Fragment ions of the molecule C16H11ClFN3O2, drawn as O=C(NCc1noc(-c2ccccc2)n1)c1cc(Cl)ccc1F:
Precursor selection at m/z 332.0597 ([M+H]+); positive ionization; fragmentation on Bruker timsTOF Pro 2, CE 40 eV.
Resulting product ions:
- Intense (30-100%): 156.9857 [C7H3ClFO+]
- Moderate (5-30%): 105.0339 [C7H5O+]	128.9907 [C6H3ClF+]
- Faint (0-5%): 77.0393	129.0576
